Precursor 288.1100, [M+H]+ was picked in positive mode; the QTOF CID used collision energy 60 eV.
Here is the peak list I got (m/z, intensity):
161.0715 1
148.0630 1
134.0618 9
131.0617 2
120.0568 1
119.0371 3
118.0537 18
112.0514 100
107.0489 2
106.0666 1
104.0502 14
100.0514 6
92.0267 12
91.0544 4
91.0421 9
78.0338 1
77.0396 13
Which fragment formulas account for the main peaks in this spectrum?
118.0537 C7H6N2+; 112.0514 C4H6N3O+; 100.0514 C3H6N3O+; 92.0267 C4H2N3+; 77.0396 C6H5+
Interpret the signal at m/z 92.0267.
C4H2N3+
Loss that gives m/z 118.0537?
C6H8N3O3
Substructure-indicative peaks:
77.0396 = phenyl
Formula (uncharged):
C13H13N5O3
Double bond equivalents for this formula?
10
Proposed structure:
COc1cccc(-c2noc(Cn3ncn(C)c3=O)n2)c1
